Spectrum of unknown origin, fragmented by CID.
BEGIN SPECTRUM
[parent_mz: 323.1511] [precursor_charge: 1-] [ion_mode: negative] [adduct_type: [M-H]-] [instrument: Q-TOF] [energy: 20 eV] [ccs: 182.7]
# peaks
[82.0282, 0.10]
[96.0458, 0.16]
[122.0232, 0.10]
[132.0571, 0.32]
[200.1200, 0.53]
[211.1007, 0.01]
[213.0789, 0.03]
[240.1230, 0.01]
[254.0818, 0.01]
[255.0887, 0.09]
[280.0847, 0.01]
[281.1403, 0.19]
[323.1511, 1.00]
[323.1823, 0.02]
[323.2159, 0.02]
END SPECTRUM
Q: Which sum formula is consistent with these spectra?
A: C18H20N4O2
Q: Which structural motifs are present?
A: amide, benzene ring, imidazole
Q: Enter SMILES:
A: C(=O)(Cc1cc(C)on1)Nc1nc2ccccc2n1C1CCCC1
Q: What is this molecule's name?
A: N-(1-cyclopentyl-1H-1,3-benzodiazol-2-yl)-2-(5-methyl-1,2-oxazol-3-yl)acetamide
